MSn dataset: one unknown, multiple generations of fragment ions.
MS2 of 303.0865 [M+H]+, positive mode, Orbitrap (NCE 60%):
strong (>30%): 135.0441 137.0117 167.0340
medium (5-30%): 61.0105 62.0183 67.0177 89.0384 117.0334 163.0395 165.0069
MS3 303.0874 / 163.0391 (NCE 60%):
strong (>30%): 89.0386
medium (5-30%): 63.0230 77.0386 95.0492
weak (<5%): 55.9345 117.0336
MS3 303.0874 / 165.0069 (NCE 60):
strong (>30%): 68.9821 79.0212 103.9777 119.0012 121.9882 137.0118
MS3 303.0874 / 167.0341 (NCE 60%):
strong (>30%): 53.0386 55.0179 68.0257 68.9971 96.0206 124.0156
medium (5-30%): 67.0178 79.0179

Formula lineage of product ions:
C16H15O6+, minus C7H8O3 gives C9H7O3+
C16H15O6+, minus C8H8O2 gives C8H7O4+
{"formula": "C16H14O6", "class": "Flavonoids / O-methylated flavonoids", "smiles": "COc1cc(O)c2c(c1)OC(c1cc(O)cc(O)c1)CC2=O", "name": "Blumeatin", "reported_from": "Vitex agnus-castus, Dodonaea viscosa"}
